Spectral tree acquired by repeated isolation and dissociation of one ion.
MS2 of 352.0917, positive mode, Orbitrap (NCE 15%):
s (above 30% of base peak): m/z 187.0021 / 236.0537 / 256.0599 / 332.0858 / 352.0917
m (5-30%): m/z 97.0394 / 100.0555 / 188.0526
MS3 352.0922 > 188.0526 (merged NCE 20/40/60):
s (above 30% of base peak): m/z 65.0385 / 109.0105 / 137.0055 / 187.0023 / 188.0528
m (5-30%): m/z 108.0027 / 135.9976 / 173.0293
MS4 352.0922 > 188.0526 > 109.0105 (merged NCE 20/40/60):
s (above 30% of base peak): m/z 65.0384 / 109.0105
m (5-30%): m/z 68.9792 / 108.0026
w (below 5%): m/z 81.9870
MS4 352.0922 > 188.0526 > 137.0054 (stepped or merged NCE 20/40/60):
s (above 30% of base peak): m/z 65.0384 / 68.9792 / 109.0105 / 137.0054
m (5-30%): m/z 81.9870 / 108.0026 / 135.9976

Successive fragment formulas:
C16H16F2N3O2S+ -(C5H6F2N2O2)-> C11H10NS+ -(C5H5N)-> C6H5S+
{"adduct": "[M+H]+", "formula": "C16H15F2N3O2S", "smiles": "O=C(c1ccccc1SC(F)F)N1CCC(Oc2ccncn2)C1"}
